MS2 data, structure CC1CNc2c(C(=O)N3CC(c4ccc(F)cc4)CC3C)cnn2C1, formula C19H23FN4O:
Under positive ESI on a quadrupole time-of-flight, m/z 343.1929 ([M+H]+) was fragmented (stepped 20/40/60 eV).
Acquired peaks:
95.025	0.07
109.046	0.07
122.036	0.44
124.052	0.22
138.103	0.07
163.092	0.08
164.084	0.10
166.098	0.07
178.104	0.10
180.119	0.18
343.194	1.00
